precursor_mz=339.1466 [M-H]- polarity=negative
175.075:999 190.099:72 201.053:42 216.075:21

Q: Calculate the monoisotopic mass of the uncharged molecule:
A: 340.1535
Q: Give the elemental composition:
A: C18H20N4O3
Q: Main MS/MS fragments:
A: 190.099 C10H12N3O-
Q: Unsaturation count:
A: 11
Q: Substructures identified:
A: amide, methoxy, benzene ring, pyridine, pyrazole
Q: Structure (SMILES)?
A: COc1cccc(NC(=O)Cc2c(C)nc3c(c2C)c(=O)[nH]n3C)c1
Q: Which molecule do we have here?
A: N-(3-methoxyphenyl)-2-{1,4,6-trimethyl-3-oxo-1H,2H,3H-pyrazolo[3,4-b]pyridin-5-yl}acetamide
Q: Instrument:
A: Bruker timsTOF Pro 2
Q: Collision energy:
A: 40 eV
Q: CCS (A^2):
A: 190.2
